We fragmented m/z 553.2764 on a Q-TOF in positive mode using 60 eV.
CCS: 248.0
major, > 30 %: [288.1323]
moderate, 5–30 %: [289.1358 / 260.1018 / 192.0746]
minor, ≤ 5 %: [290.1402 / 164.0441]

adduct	[2M+Na]+
neutral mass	265.1426
formula	C13H19N3O3
fragments	288.1323 C13H19N3NaO3+; 192.0746 C7H11N3NaO2+; 164.0441 C5H7N3NaO2+
name	ethyl 3-(2,2-dimethylcyclopropaneamido)-1-methyl-1H-pyrazole-4-carboxylate
smiles	CCOC(=O)c1cn(C)nc1NC(=O)C1CC1(C)C
